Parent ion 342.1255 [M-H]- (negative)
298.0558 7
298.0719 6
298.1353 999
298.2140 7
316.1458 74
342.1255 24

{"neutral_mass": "343.1321", "candidate_formulas": "C11H26N3O5PS (-0.9 ppm), C14H22F4NO2P (+1.0 ppm), C21H17N3O2 (+2.0 ppm), C13H21F4N3OS (-4.0 ppm), C15H19F2N3O4 (-4.6 ppm); 31 CHNOPSFCl formulas within 5 ppm", "formula": "C21H17N3O2", "smiles": "Cc1ccc(-c2cc(C(=O)O)c3c(-c4ccc(C)cc4)[nH]nc3n2)cc1", "instrument": "Orbitrap ID-X", "collision_energy": "NCE 20%"}
